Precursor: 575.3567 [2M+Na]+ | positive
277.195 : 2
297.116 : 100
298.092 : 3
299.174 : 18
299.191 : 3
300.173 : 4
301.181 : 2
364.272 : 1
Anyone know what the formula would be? C16H24N2O2
Instrument: Bruker timsTOF Pro 2
CE: 20 eV
